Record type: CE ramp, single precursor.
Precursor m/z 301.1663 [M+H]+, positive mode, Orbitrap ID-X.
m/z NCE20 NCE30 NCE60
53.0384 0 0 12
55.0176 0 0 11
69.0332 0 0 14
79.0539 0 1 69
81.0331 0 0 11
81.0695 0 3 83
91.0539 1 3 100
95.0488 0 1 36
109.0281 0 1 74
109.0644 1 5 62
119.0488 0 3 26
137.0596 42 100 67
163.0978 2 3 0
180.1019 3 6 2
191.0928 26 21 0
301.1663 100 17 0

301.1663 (C16H21N4O2+) rules the low-energy spectrum, and 91.0539 (C7H7+) rules the high-energy one.
1. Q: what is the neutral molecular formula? C16H20N4O2
2. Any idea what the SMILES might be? CC(C)c1ccoc1C(=O)N1CCN(c2cccnn2)CC1
